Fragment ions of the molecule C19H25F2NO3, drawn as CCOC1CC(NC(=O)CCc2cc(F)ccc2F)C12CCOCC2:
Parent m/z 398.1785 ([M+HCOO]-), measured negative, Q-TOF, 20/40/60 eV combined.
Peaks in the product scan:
m/z 139.037 2 <C8H5F2->, 146.041 3 <C9H5FN->, 148.056 3 <C9H7FN->, 164.050 4, 167.031 6 <C9H5F2O->, 286.125 7 <C17H17FNO2->, 306.131 5 <C17H18F2NO2->, 332.167 47 <C19H23FNO3->, 352.173 100 <C19H24F2NO3->, 398.178 3
Collision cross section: 194.4
